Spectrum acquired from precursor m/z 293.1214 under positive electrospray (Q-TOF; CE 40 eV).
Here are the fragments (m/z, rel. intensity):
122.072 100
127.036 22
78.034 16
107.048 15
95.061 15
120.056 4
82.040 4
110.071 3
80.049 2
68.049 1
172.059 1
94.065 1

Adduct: [M+H]+
Formula: C14H14F2N4O
Smiles: O=C(Cc1cccc(F)c1F)NC1(c2nnc[nH]2)CCC1
